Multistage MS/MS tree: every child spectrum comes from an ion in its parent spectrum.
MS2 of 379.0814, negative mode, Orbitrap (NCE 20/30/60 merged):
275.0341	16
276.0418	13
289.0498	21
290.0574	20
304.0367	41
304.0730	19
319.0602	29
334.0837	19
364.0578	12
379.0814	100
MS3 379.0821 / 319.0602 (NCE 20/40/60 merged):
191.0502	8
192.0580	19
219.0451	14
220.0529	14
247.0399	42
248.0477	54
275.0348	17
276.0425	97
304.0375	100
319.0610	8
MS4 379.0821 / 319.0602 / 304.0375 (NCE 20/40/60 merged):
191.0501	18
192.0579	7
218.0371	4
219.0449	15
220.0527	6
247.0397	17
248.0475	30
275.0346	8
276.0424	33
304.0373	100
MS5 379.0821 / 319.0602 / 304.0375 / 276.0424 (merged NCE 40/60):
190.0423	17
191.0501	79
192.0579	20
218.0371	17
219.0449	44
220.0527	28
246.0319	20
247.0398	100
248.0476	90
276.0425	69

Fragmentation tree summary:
C21H15O7-, minus C2H4O2 gives C19H11O5-, minus CH3 gives C18H8O5-, minus CO gives C17H8O4-
Adduct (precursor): [M-H]-. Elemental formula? C21H16O7. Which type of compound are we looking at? Lignans, neolignans and related compounds / Arylnaphthalene lignans. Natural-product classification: Shikimates and Phenylpropanoids / Lignans / Arylnaphthalene and aryltetralin lignans. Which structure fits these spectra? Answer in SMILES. COc1cc2c(O)c3c(c(-c4ccc5c(c4)OCO5)c2cc1OC)C(=O)OC3. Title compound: Diphyllin.
